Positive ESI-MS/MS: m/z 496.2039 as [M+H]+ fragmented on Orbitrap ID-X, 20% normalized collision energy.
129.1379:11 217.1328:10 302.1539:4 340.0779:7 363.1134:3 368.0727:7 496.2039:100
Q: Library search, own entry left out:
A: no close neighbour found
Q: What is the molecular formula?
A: C22H33N5O4S2
Q: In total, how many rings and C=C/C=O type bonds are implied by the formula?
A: 9
Q: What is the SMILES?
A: C1CN(S(=O)(=O)c2cc(-c3noc(CC)n3)sc2C)CCC1C(=O)N1CCN(CCC)CC1
